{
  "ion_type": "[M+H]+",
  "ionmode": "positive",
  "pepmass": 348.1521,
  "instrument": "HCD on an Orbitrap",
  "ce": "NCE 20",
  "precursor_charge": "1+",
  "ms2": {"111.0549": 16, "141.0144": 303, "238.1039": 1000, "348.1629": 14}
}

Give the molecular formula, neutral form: C18H19F2N3O2. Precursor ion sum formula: C18H20F2N3O2+. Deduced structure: Cc1ccc(OCC2CCN(C(=O)c3ccc(F)cc3F)CC2)nn1.
